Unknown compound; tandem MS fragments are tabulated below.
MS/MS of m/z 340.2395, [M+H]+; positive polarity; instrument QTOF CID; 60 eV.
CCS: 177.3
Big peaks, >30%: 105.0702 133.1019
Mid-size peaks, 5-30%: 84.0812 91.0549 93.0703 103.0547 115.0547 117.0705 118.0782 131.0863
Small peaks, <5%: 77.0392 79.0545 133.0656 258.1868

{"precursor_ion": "C21H30N3O+", "diagnostic_ions": "91.0549 = benzyl/tropylium, 77.0392 = phenyl", "formula": "C21H29N3O", "smiles": "Cc1nccn1CC1CCCN1C(=O)CCc1ccc(C(C)C)cc1"}
